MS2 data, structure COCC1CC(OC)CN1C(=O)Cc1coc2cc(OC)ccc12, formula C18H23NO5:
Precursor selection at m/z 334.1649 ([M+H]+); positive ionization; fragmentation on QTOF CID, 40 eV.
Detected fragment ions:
(80.0501 51)
(82.0657 194)
(114.0922 352)
(133.0656 75)
(146.1183 73)
(161.0608 999)
(189.0556 51)
(302.1390 195)
